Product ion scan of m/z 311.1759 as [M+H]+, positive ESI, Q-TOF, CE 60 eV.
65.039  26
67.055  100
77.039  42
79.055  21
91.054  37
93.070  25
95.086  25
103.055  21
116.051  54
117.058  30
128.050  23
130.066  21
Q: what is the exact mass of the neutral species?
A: 310.1681
Q: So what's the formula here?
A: C19H22N2O2
Q: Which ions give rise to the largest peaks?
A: 117.058 C8H7N+; 116.051 C8H6N+; 91.054 C7H7+; 77.039 C6H5+; 67.055 C5H7+
Q: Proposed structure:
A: C=CCC1(C(=O)N2CCOC(c3cccc(C#N)c3)C2)CCC1
Q: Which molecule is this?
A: 3-{4-[1-(prop-2-en-1-yl)cyclobutanecarbonyl]morpholin-2-yl}benzonitrile
